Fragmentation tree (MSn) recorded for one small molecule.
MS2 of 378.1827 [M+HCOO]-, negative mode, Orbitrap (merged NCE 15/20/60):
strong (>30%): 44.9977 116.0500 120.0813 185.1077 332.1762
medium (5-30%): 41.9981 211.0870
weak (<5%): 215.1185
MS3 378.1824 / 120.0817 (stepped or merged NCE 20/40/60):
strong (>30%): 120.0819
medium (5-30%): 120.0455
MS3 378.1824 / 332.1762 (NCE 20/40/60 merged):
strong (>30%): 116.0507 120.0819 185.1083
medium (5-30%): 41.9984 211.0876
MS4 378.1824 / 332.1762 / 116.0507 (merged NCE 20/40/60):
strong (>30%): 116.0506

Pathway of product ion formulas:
C22H24N3O3-, minus C14H14N2O3 gives C8H10N-
C22H24N3O3-, minus CH2O2 gives C21H22N3O-, minus C13H16N2O gives C8H6N-
1. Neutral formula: C21H23N3O
2. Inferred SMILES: CCc1ccc(NC(=O)N2CCCC2C(C#N)c2ccccc2)cc1
